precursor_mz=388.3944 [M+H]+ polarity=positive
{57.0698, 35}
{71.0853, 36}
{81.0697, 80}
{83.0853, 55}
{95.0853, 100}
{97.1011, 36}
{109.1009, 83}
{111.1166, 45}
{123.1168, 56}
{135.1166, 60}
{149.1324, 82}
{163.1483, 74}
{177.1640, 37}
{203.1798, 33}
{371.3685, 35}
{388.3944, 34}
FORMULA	C27H49N
SMILES	CC(C)CCCC(C)C1CCC2C3CCC4CC(N)CCC4(C)C3CCC12C
INSTRUMENT	Orbitrap ID-X
COLLISION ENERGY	30% (normalized)
